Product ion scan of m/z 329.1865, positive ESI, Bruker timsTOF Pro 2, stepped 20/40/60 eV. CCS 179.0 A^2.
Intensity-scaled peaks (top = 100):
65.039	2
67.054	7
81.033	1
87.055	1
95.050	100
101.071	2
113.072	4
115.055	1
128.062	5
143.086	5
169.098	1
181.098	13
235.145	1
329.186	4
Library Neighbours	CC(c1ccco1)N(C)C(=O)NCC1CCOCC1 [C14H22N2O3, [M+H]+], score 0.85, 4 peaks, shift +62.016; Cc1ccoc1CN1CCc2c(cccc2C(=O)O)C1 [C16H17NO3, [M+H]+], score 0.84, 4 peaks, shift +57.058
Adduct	[M+H]+
Neutral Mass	328.1787
Formula	C19H24N2O3
Precursor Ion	C19H25N2O3+
Fragments	181.098 C9H13N2O2+; 143.086 C11H11+; 128.062 C10H8+; 113.072 C5H9N2O+; 95.050 C6H7O+; 67.054 C5H7+
Smiles	CC(c1ccco1)N(C)C(=O)NCC1CCOC1c1ccccc1
